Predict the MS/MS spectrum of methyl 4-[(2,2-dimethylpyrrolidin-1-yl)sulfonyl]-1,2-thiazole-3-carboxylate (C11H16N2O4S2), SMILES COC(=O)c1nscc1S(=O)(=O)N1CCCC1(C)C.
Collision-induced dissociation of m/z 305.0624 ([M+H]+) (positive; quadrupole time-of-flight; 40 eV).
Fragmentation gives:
81.071 2, 83.086 72, 104.946 3, 141.996 3, 172.949 7, 175.948 30, 190.958 18, 202.958 7, 205.959 100
Collision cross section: 157.6
